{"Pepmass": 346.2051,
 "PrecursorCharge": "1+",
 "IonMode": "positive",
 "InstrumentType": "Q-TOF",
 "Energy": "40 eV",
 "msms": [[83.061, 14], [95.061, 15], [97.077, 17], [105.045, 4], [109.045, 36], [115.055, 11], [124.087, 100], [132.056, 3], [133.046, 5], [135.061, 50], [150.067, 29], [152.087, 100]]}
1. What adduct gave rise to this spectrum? [M+H]+
2. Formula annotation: C18H24FN5O
3. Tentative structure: CN(C)C(CNC(=O)NC1CC1c1cccc(F)c1)c1cnn(C)c1
